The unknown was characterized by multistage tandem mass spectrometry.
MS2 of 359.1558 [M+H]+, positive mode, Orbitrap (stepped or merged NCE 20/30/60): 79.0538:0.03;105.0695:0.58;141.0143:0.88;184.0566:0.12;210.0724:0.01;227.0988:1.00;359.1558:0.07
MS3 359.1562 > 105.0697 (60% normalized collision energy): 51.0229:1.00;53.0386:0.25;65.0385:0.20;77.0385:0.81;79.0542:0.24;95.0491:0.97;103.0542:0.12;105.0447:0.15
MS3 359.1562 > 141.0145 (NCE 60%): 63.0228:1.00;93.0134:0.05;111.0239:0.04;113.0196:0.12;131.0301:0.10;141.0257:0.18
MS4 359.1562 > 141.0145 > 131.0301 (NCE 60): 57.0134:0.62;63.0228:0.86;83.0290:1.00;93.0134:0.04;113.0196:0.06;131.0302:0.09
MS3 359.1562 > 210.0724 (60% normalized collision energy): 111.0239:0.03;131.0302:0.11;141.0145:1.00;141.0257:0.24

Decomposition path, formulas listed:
C20H21F2N2O2+ -(C12H12F2N2O2)-> C8H9+
C20H21F2N2O2+ -(C13H18N2O)-> C7H3F2O+
C20H21F2N2O2+ -(C9H11NO)-> C11H10F2NO+
Formula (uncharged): C20H20F2N2O2
Suggested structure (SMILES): Cc1ccc(CC(=O)N2CCN(C(=O)c3ccc(F)cc3F)CC2)cc1
